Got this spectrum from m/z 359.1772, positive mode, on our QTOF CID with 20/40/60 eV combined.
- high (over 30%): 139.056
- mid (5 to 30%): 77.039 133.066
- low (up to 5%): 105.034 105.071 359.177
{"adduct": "[M+H]+", "formula": "C20H23FN2O3", "precursor_ion": "C20H24FN2O3+", "fragments": "139.056 C8H8FO+; 77.039 C6H5+", "groups": "amide; methoxy; tertiary amine; benzene ring; aryl fluoride", "smiles": "COc1ccc(CN(C)CC(=O)NC2CCOc3ccccc32)cc1F"}
